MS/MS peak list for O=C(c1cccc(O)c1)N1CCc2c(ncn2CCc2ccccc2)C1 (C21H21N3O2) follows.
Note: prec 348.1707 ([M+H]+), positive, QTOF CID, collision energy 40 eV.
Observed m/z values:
DOMINANT: m/z 105.0705 [C8H9+]	121.0290 [C7H5O2+]
INTERMEDIATE: m/z 79.0551 [C6H7+]	93.0344 [C6H5O+]	103.0549 [C8H7+]	199.1239 [C13H15N2+]	228.1500 [C14H18N3+]	348.1720 [C21H22N3O2+]
MINOR: m/z 77.0393 [C6H5+]	211.1234 [C14H15N2+]
Ion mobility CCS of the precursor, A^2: 185.3
